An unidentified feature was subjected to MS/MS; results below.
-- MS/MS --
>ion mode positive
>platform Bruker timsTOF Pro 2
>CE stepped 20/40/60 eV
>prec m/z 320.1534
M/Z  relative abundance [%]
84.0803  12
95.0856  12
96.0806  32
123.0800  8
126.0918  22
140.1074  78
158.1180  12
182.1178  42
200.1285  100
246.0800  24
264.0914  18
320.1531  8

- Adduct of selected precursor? [M+H]+
- Neutral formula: C14H25NO5S
- Annotation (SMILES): CC(C)(C)S(=O)(=O)CC(=O)N1CCCC(CCC(=O)O)C1
